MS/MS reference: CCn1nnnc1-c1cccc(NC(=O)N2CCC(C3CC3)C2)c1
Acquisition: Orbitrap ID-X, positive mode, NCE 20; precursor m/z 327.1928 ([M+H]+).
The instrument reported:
mass=55.054, height=22 "C4H7+"
mass=70.065, height=25 "C4H8N+"
mass=83.085, height=40 "C6H11+"
mass=95.085, height=77 "C7H11+"
mass=112.112, height=999 "C7H14N+"
mass=138.091, height=26 "C8H12NO+"
mass=173.071, height=26 "C10H9N2O+"
mass=188.082, height=57
mass=216.088, height=83 "C10H10N5O+"
mass=256.145, height=34
mass=284.176, height=78
mass=299.187, height=30
mass=327.193, height=175 "C17H23N6O+"
